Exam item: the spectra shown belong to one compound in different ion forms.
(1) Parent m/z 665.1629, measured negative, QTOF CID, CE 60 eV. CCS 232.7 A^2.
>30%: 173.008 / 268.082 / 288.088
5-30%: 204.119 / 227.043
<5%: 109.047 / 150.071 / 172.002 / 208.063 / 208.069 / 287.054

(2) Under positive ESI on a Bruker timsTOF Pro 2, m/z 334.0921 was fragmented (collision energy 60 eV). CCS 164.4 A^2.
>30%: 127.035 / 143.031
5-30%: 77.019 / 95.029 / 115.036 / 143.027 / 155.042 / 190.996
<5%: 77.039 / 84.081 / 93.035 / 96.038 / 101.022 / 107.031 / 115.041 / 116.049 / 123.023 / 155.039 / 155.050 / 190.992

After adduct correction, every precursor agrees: 333.0851 from 665.1629 as [2M-H]-, 333.0848 from 334.0921 as [M+H]+.
- Neutral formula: C14H17F2NO4S
- Top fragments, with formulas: from the [2M-H]- precursor, 288.088 C13H16F2NO2S-, 173.008 C7H6FO2S-
- Proposed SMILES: c1(F)cc(F)c(S(=O)(=O)N2CCCCC2CC(=O)O)cc1C
